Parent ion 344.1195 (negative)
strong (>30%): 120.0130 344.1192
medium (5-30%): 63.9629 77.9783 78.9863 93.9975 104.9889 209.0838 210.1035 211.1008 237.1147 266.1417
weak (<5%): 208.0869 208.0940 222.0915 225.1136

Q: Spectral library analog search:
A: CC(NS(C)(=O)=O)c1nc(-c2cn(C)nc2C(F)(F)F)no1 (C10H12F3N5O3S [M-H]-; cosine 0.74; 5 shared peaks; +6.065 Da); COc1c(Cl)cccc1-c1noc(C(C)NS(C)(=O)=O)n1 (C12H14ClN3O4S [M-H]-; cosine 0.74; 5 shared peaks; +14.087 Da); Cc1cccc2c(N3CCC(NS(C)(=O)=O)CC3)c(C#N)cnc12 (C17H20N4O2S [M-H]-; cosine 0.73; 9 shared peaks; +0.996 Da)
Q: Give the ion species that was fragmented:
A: [M-H]-
Q: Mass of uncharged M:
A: 345.1259
Q: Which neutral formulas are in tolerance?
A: C16H19N5O2S (+2.4 ppm), C15H21ClFN3O3 (+3.6 ppm), C8H18ClF2N9O2 (+8.0 ppm); 67 CHNOPSFCl formulas within 10 ppm
Q: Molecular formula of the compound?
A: C16H19N5O2S
Q: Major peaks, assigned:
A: 237.1147 C14H13N4-; 211.1008 C9H15N4S-; 210.1035 C13H12N3-; 120.0130 C3H6NO2S-; 78.9863 CH3O2S-
Q: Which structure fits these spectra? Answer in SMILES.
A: CS(=O)(=O)NC1CN(c2nc(-c3cccnc3)nc3c2CCC3)C1
Q: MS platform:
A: Bruker timsTOF Pro 2
Q: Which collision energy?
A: 20/40/60 eV combined
Q: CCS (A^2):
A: 191.0
